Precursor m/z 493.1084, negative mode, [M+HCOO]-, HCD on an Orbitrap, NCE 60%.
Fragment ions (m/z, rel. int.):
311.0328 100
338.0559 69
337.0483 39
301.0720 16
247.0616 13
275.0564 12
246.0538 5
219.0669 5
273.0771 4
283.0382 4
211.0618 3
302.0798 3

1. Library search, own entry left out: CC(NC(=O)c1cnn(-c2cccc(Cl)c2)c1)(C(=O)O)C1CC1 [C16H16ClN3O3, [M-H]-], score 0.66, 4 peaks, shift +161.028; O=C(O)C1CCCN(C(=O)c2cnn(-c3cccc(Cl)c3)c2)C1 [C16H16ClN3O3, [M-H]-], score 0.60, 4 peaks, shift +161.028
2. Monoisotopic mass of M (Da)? 448.1102
3. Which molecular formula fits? C24H18ClFN4O2
4. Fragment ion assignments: 337.0483 C17H10ClN4O2-; 311.0328 C15H8ClN4O2-; 301.0720 C17H9N4O2-
5. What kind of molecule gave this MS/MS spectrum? Diazanaphthalenes / Benzodiazines
6. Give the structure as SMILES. C=CC(=O)Nc1ccc2ncnc(Nc3ccc(OCc4cccc(F)c4)c(Cl)c3)c2c1
7. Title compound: Allitinib
